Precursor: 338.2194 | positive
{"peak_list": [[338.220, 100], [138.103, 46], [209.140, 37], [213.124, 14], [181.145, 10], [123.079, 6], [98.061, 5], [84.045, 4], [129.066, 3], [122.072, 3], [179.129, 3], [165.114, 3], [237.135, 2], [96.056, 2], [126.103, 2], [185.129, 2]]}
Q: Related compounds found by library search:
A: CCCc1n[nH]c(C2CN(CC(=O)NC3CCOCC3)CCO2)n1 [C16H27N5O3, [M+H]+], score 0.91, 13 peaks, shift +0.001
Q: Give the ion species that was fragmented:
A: [M+H]+
Q: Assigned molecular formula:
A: C16H27N5O3
Q: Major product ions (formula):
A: 213.124 C10H17N2O3+, 209.140 C10H17N4O+, 181.145 C9H17N4+, 138.103 C7H12N3+, 129.066 C5H9N2O2+, 122.072 C6H8N3+, 98.061 C5H8NO+, 84.045 C4H6NO+
Q: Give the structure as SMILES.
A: CC(C)c1n[nH]c(C2CN(CC(=O)NC3CCOCC3)CCO2)n1
Q: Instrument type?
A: Bruker timsTOF Pro 2
Q: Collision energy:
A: stepped 20/40/60 eV
Q: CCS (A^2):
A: 185.7
